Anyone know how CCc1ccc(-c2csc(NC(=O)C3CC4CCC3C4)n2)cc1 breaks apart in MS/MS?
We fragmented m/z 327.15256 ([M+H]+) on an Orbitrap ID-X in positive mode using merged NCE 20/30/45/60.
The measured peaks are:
205.07948 999 C11H13N2S+
327.15274 700 C19H23N2OS+
95.08526 521 C7H11+
135.02614 64
177.04802 47 C9H9N2S+
67.05401 43 C5H7+
176.04028 21 C9H8N2S+
